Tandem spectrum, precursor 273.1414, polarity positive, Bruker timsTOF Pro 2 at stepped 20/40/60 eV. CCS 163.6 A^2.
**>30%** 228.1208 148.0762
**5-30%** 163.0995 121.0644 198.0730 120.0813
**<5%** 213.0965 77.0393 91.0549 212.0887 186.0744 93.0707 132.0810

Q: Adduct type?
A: [M+H]+
Q: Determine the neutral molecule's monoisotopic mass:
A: 272.1336
Q: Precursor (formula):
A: C13H19F2N2O2+
Q: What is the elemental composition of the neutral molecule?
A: C13H18F2N2O2
Q: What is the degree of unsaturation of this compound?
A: 5
Q: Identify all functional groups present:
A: amide, aniline nitrogen, benzene ring
Q: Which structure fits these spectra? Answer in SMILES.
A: CCC(Nc1ccc(C)c(OCC(F)F)c1)C(N)=O
